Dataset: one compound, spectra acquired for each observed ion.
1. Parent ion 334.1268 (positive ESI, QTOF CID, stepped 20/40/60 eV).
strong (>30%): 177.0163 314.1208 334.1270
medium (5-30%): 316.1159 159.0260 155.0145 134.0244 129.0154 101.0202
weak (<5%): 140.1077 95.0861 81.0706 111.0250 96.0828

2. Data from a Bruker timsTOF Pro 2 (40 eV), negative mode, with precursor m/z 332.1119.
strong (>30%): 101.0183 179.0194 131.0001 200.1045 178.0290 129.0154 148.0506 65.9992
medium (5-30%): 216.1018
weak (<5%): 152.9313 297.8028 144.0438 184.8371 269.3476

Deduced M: 333.1195 from 334.1268 as [M+H]+; 333.1192 from 332.1119 as [M-H]-.
Molecular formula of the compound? C15H18F3NO4
Annotate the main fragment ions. from the [M-H]- precursor, 216.1018 C11H13F3N-, 179.0194 C6H4F3NO2-, 129.0154 C6H3F2O-
Any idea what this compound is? 2-{1-[2-methyl-4-(trifluoromethyl)furan-3-carbonyl]azepan-4-yl}acetic acid
Suggested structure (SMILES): Cc1occ(C(F)(F)F)c1C(=O)N1CCCC(CC(=O)O)CC1
